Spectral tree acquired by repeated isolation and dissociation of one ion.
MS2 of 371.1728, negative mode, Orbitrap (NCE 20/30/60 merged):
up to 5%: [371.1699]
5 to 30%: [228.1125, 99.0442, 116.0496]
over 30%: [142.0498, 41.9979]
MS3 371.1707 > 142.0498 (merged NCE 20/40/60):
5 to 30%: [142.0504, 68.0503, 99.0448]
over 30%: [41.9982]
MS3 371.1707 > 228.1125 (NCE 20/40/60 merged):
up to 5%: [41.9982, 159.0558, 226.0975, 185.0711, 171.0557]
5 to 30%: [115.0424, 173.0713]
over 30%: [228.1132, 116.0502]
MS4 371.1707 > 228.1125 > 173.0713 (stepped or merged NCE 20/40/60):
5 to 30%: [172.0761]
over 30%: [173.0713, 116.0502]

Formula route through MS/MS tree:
C19H23N4O4- -(C6H9NO3)-> C13H14N3O- -(C3H5N)-> C10H9N2O-
ADDUCT	[M-H]-
FORMULA	C19H24N4O4
SMILES	CC(C)C(NC(=O)N1CCN(C(=O)c2cc3ccccc3[nH]2)CC1)C(=O)O
